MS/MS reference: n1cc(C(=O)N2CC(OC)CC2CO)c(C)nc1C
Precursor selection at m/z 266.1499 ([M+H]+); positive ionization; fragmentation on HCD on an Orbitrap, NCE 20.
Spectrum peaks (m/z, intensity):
strong (>30%): 132.1015 [C6H14NO2+] 266.1499 [C13H20N3O3+]
medium (5-30%): 114.0909 [C6H12NO+] 135.0549 [C7H7N2O+] 137.0705 [C7H9N2O+]
weak (<5%): 82.0647 [C5H8N+] 130.0859 [C6H12NO2+]
